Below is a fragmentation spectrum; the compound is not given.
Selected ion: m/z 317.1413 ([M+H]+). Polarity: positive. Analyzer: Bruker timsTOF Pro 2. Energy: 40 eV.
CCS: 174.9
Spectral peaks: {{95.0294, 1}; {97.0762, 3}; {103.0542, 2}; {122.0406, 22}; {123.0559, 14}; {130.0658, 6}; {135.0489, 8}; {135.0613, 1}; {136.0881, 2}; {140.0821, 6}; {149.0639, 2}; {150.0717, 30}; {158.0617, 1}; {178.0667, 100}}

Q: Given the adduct [M+H]+, what is the neutral mass? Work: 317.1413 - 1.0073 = 316.1340 Da.
Even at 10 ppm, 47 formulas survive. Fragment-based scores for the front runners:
C9H17FN10S -0.7 ppm, 100%
C16H17FN4O2 +1.5 ppm, 100%
C13H18F2N4O3 -2.1 ppm, 100%
C11H18ClFN8 +4.2 ppm, 100%
Fragment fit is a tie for C16H17FN4O2 and C9H17FN10S. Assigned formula C16H17FN4O2 (+1.5 ppm, RDBE 10).
Major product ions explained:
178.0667 C10H9FNO+, loss of C6H9N3O
150.0717 C9H9FN+, loss of C7H9N3O2
140.0821 C6H10N3O+, loss of C10H8FNO
135.0489 C8H6FN+, loss of C8H12N3O2
122.0406 C7H5FN+, loss of C9H13N3O2
Our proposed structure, Cc1nn(C)cc1C(=O)NC1CC(=O)N(c2ccccc2F)C1, matches the formula C16H17FN4O2.
